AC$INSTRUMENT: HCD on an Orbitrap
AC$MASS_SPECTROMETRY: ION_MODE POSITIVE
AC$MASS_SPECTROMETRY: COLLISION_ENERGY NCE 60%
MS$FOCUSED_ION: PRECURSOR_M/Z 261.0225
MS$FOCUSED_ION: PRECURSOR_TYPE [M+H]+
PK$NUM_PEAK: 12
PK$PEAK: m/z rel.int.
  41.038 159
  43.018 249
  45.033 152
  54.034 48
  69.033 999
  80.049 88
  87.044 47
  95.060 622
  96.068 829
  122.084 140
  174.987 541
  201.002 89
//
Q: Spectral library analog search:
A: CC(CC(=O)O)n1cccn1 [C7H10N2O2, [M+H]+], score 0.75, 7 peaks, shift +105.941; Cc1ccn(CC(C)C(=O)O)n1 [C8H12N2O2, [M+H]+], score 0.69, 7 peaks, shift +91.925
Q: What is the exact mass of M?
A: 260.0160
Q: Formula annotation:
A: C9H13BrN2O2
Q: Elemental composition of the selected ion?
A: C9H14BrN2O2+
Q: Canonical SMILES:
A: Cc1nn(C(C)CC(=O)O)c(C)c1Br
